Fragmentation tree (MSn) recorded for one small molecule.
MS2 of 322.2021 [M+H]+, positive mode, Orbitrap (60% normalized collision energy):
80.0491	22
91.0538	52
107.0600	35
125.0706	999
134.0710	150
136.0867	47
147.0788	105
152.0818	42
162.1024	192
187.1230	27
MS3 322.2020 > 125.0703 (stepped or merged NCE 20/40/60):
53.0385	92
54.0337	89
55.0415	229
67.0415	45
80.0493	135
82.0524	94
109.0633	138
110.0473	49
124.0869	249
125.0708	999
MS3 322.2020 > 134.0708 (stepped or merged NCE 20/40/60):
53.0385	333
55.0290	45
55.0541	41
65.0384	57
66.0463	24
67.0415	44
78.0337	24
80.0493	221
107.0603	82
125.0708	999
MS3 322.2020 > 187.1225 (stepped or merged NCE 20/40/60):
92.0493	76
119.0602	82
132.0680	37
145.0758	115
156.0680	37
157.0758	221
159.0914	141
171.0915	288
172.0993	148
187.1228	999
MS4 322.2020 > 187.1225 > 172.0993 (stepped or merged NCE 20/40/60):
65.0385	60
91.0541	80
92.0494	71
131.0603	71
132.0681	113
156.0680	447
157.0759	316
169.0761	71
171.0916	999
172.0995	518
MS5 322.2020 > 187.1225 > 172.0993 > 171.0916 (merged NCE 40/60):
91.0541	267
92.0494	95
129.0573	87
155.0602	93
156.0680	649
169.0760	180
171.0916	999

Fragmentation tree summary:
C19H24N5+ -(C12H16N2)-> C7H8N3+
C19H24N5+ -(C7H9N3)-> C12H15N2+ -(CH3)-> C11H12N2+ -(H)-> C11H11N2+
1. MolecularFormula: C19H23N5
2. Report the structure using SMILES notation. CCc1cnc(N2CC(n3c(C(C)C)nc4ccccc43)C2)nc1
